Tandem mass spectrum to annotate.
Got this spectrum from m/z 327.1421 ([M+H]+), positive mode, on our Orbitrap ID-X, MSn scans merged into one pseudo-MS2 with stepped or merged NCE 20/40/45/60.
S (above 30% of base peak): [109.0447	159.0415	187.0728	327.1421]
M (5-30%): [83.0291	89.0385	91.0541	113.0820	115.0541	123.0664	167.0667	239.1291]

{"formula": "C15H17F3N4O", "smiles": "Cc1nc(NC(=O)C(C)(C)c2cccc(C(F)(F)F)c2)nn1C"}
